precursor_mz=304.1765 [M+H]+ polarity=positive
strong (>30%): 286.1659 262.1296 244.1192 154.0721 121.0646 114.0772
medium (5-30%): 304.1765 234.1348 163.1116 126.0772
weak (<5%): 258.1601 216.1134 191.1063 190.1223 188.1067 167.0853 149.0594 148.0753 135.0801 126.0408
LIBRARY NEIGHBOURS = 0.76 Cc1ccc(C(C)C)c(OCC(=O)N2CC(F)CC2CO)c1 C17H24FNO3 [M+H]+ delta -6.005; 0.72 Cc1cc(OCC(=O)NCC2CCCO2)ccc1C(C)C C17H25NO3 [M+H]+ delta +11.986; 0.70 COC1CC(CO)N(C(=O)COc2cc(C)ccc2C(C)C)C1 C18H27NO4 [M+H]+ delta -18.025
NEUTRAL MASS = 303.1695
FORMULA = C15H21N5O2
PRECURSOR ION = C15H22N5O2+
SMILES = CCn1nnc(NC(=O)COc2cc(C)ccc2C(C)C)n1
INSTRUMENT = Orbitrap ID-X
COLLISION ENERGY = NCE 20
